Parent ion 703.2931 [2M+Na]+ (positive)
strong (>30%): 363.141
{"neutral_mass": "340.1511", "formula": "C16H19F3N4O", "instrument": "Bruker timsTOF Pro 2", "collision_energy": "40 eV", "ccs": "255.9"}
